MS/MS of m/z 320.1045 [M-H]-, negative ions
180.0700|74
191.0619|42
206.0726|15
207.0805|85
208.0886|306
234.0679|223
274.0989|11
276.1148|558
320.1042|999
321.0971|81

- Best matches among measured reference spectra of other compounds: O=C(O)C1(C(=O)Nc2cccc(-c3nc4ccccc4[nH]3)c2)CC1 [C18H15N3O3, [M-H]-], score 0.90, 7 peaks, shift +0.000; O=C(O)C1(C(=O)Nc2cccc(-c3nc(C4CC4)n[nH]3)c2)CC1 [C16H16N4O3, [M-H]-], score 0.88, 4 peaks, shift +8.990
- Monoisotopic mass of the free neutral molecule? 321.1113
- Best-fit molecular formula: C18H15N3O3
- Precursor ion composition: C18H14N3O3-
- RDB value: 13
- Proposed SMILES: O=C(O)C1CC1C(=O)Nc1cccc(-c2nc3ccccc3[nH]2)c1
- MS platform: Bruker timsTOF Pro 2
- Collision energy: stepped 20/40/60 eV
- Collision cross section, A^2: 172.7
